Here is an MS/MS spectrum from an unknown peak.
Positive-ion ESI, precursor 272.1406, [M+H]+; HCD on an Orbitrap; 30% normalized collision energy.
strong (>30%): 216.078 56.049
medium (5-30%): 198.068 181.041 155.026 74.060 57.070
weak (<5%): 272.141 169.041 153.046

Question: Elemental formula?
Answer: C14H22ClNO2
Question: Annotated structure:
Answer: Cc1ccc(Cl)c(OCC(O)CNC(C)(C)C)c1
Question: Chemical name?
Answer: Bupranolol
